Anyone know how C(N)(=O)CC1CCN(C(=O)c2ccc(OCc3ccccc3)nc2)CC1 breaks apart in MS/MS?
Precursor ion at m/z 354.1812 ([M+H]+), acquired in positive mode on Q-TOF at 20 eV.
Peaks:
91.0548 100 C7H7+
126.0921 16 C7H12NO+
141.1032 5 C7H13N2O+
143.1188 3 C7H15N2O+
152.0716 5 C8H10NO2+
169.0979 21 C8H13N2O2+
212.0714 20 C13H10NO2+
233.1652 10
354.1816 26 C20H24N3O3+
Ion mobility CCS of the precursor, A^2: 191.5
